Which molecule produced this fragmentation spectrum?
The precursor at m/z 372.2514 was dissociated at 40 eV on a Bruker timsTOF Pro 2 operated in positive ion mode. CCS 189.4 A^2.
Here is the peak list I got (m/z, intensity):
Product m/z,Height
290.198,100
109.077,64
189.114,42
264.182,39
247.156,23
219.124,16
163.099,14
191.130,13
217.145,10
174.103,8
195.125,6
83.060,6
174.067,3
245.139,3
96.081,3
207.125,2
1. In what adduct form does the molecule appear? [M+H]+
2. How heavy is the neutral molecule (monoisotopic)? 371.2434
3. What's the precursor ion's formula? C19H30N7O+
4. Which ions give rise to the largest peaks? 290.198 C15H24N5O+, 189.114 C10H13N4+, 109.077 C6H9N2+
5. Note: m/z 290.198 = C15H24N5O+
6. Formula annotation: C19H29N7O
7. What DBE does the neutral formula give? 9
8. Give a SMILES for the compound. Cc1nc(C(=O)N(C)C)nc(N2CCC(NC(C)c3nccn3C)C2)c1C
